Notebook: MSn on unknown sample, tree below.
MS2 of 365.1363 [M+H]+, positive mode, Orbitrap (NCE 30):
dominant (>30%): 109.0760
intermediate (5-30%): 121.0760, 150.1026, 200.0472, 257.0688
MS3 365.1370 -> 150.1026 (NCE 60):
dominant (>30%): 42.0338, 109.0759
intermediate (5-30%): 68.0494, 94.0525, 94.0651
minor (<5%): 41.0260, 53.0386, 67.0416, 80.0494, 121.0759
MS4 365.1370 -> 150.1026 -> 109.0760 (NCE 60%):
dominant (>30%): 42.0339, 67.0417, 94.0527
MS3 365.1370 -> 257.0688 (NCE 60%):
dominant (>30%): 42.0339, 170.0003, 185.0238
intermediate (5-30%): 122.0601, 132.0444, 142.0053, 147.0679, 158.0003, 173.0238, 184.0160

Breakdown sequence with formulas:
C17H22ClN4O3+ -(C9H10ClNO3)-> C8H12N3+ -(C2H3N)-> C6H9N2+
C17H22ClN4O3+ -(C6H8N2)-> C11H14ClN2O3+
1. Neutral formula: C17H21ClN4O3
2. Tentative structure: COc1cc(OC)c(NC(=O)CN2CCc3c(ncn3C)C2)cc1Cl
